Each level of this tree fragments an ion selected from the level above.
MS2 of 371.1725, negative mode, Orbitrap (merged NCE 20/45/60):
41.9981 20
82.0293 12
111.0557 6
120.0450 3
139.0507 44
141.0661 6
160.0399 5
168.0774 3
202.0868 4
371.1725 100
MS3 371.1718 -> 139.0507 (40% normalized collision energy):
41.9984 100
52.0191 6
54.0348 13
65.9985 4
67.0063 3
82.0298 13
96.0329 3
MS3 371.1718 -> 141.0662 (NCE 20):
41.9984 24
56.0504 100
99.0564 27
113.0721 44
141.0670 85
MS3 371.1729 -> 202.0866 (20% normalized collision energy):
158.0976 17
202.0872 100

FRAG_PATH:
C19H23N4O4- -(C13H16N2O2)-> C6H7N2O2-
C19H23N4O4- -(C13H14N2O2)-> C6H9N2O2-
C19H23N4O4- -(C7H11N3O2)-> C12H12NO2-
- Give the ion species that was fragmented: [M-H]-
- Assigned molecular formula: C19H24N4O4
- Molecular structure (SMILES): CC(C)C(NC(=O)c1ccccc1)C(=O)NCc1cc(=O)n(C)c(=O)n1C
